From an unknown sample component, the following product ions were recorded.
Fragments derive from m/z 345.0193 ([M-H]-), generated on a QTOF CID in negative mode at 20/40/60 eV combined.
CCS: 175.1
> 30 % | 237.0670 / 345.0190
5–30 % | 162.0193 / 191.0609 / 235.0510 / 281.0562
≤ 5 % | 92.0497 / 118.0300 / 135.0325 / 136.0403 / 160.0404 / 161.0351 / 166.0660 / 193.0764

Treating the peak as [M-H]- leaves a neutral of 345.0193 + 1.0073 = 346.0266 Da.
138 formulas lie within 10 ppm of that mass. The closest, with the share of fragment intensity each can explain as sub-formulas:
C10H13F3N2O4S2 -0.9 ppm, 98%
C12H11FN2O7S -1.5 ppm, 96%
C15H10N2O6S +1.8 ppm, 100%
Assigned: C15H10N2O6S; ppm error +1.8; rings + double bonds 12.
Fragment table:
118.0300 C7H4NO-, loss of C8H5NO5S
92.0497 C6H6N-, loss of C9H3NO6S
Possible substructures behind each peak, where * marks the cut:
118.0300 *Nc1ccc(C(*)=O)cc1
92.0497 *Nc1ccc(*)cc1
The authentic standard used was 4-(1,3-dioxo-2,3-dihydro-1H-isoindole-5-sulfonamido)benzoic acid, C15H10N2O6S, SMILES O=C(O)c1ccc(NS(=O)(=O)c2ccc3c(c2)C(=O)NC3=O)cc1.
